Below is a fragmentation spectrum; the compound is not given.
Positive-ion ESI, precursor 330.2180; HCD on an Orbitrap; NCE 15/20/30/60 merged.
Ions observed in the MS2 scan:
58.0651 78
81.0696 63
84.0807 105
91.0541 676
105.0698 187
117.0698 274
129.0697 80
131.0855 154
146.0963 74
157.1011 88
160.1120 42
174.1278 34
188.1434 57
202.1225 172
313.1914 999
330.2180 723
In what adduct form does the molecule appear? [M+H]+
In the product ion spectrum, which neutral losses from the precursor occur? H3N (ammonia) to 313.1914
Deduce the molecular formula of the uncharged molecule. C19H27N3O2
Give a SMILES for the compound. NC(=O)N1CCCC(C(=O)N2CCCC(c3ccccc3)CC2)C1
